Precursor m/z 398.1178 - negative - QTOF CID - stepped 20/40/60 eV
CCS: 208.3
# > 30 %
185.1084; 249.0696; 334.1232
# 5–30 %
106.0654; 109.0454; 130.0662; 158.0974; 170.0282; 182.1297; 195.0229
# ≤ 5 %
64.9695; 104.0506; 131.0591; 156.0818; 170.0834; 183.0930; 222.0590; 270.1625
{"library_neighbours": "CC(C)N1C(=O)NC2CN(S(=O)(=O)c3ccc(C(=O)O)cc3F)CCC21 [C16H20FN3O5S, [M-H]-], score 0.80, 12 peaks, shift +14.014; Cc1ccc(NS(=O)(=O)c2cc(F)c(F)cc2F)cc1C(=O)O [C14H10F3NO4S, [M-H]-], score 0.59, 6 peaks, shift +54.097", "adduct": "[M-H]-", "formula": "C17H22FN3O5S", "groups": "carboxylic acid, sulfonamide, urea, benzene ring, piperidine, aryl fluoride", "smiles": "Cc1cc(C(=O)O)c(F)c(S(=O)(=O)N2CCC3C(C2)NC(=O)N3C(C)C)c1"}
